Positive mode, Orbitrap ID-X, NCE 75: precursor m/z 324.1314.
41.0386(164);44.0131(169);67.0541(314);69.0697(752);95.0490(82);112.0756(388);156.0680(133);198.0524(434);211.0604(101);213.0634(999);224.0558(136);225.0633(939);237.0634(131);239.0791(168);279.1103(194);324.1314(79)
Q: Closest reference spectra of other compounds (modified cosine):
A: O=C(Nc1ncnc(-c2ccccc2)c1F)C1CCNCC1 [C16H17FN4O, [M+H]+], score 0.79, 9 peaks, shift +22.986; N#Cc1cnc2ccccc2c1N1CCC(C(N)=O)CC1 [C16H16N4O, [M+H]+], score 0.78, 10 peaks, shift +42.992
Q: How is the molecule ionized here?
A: [M+H]+
Q: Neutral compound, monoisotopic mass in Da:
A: 323.1245
Q: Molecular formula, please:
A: C16H16F3N3O
Q: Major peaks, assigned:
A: 225.0633 C11H8F3N2+; 213.0634 C10H8F3N2+; 198.0524 C10H7F3N+; 112.0756 C6H10NO+; 69.0697 C5H9+
Q: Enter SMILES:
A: NC(=O)C1CCN(c2ccnc3cc(C(F)(F)F)ccc23)CC1
